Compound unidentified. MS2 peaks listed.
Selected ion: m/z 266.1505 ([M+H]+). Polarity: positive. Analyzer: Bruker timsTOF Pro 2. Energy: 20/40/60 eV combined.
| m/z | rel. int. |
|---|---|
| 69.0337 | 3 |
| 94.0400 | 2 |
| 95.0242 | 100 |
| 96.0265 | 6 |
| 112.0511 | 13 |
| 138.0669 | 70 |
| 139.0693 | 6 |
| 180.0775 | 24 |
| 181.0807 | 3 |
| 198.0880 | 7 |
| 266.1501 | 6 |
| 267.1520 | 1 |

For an [M+H]+ ion, the uncharged species has mass 266.1505 - 1.0073 = 265.1432 Da.
Entry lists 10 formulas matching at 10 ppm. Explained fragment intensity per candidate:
C10H20FN3O4 -2.1 ppm, 50%
C13H19N3O3 +2.2 ppm, 93%
C11H24NO4P -4.0 ppm, 93%
C12H24ClNO3 -4.7 ppm, 86%
C11H16FN7 -7.2 ppm, 53%
Tied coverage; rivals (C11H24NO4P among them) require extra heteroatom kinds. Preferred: C13H19N3O3, +2.2 ppm, RDBE 6.
Fragment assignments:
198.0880 C8H12N3O3+, loss of C5H8
180.0775 C8H10N3O2+, loss of C5H10O
138.0669 C6H8N3O+, loss of C7H12O2
112.0511 C4H6N3O+, loss of C9H14O2
95.0242 C4H3N2O+, loss of C9H17NO2
Interpreted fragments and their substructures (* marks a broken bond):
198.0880 *n1nccc1C(=O)NC(C)CC(=O)O
180.0775 *C(=O)CC(C)NC(=O)c1ccnn1*
138.0669 *C(C)NC(=O)c1ccnn1*
112.0511 *NC(=O)c1ccnn1*
So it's CC(CC(=O)O)NC(=O)c1ccnn1CC1CCC1, which fits C13H19N3O3.
